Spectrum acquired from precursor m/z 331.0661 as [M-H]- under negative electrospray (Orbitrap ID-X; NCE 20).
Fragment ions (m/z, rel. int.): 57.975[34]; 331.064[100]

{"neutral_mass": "332.0732", "candidate_formulas": "C18H12N4OS (+0.6 ppm), C14H17FO6S (+1.2 ppm), C10H16N6O3S2 (+2.5 ppm), C13H16O10 (-2.9 ppm), C9H18ClFN4O4S (+3.7 ppm); 44 CHNOPSFCl formulas within 5 ppm", "formula": "C18H12N4OS", "class": "Pteridines and derivatives", "groups": "benzene ring, pyrimidine", "name": "SCR7 pyrazine", "smiles": "n1c(-c2ccccc2)c(-c2ccccc2)nc2c(=O)[nH]c(=S)[nH]c12"}
